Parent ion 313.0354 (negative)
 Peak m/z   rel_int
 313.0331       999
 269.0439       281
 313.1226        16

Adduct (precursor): [M-H]-. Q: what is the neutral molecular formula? C16H10O7. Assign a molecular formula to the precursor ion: C16H9O7-. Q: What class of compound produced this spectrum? Anthracenecarboxylic acids and derivatives. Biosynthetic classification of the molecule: Polyketides > Polycyclic aromatic polyketides. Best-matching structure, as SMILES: Cc1cc2c(c(O)c1C(=O)O)C(=O)c1c(O)cc(O)cc1C2=O. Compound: Endocrocin. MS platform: Orbitrap ID-X. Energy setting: NCE 20.
